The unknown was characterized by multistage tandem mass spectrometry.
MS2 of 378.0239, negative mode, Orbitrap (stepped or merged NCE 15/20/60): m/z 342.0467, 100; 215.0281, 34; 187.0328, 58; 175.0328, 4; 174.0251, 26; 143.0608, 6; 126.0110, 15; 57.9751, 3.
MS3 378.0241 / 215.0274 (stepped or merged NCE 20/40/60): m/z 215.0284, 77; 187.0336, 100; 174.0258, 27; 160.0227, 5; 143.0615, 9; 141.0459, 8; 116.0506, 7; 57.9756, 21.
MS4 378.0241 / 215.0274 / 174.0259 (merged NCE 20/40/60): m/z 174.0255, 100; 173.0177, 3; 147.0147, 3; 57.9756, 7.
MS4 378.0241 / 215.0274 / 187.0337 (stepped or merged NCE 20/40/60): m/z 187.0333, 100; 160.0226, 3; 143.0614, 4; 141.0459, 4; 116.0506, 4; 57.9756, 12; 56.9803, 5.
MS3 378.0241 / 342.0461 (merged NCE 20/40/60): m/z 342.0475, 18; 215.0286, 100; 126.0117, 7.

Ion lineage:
C17H14Cl2N3OS-, minus ClH gives C17H13ClN3OS-
Anyone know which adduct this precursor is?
[M+Cl]-
Formula:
C17H14ClN3OS
Please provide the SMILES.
O=C(CSc1ncc(-c2ccccc2)[nH]1)Nc1cccc(Cl)c1
